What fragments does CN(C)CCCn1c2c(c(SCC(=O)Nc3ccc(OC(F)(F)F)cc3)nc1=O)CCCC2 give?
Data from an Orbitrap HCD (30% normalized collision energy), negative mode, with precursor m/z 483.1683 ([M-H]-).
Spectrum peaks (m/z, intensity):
30-100%: 176.0320; 306.1272; 409.1849
5-30%: 250.0143; 264.1168; 266.1322; 278.1321; 280.1478; 483.1676
